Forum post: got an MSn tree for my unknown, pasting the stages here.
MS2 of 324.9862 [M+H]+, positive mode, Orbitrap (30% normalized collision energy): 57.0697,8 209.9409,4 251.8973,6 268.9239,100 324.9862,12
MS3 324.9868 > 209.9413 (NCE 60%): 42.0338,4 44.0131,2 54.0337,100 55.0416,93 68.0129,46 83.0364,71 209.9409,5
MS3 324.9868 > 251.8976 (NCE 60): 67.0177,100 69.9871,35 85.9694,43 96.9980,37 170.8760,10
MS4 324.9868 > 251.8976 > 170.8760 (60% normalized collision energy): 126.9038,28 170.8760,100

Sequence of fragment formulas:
C9H14IN2OS+ -(C4H11N)-> C5H3INOS+
1. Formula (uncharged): C9H13IN2OS
2. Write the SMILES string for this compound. CCCCSc1nc(=O)c(I)c(C)[nH]1
3. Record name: 2-(butylsulfanyl)-5-iodo-6-methyl-4-pyrimidinol
